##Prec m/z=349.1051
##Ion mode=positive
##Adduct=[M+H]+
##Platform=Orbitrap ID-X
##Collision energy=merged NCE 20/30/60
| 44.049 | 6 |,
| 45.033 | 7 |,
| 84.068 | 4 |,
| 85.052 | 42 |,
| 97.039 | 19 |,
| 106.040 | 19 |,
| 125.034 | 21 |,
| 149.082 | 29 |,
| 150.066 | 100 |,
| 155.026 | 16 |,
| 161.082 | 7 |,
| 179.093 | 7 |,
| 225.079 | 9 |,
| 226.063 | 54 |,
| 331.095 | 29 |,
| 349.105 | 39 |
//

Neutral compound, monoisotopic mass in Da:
348.0989
Which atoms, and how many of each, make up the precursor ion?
C16H18ClN4O3+
Fragmentation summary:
331.095 C16H16ClN4O2+; 226.063 C11H13ClNO2+; 150.066 C7H8N3O+
Looking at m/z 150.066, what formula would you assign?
C7H8N3O+
What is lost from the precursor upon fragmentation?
H2O (water) to 331.095
MolecularFormula:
C16H17ClN4O3
Unsaturation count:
10
Identify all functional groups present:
amide; benzene ring; aryl chloride
Enter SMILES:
Cc1cc(OCC(=O)NCCNC(=O)c2cnccn2)ccc1Cl
